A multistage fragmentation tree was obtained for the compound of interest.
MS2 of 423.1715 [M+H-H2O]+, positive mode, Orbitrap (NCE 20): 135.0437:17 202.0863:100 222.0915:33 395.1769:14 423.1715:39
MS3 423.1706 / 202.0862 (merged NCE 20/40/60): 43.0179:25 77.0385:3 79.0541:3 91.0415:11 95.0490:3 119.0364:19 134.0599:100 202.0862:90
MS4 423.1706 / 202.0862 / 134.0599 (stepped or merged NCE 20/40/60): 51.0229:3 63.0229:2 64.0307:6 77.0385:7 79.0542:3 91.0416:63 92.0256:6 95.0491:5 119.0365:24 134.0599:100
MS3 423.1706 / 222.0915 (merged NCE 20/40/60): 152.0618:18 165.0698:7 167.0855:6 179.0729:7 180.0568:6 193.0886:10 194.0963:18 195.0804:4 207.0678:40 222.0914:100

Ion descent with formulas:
C27H23N2O3+, minus C15H11NO gives C12H12NO2+, minus C4H4O gives C8H8NO+
C27H23N2O3+, minus C12H11NO2 gives C15H12NO+
Q: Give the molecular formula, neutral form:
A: C27H24N2O4
Q: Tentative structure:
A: COc1ccc(-c2nc(CN3C(=O)C(O)(c4ccc(C)cc4)c4ccccc43)c(C)o2)cc1
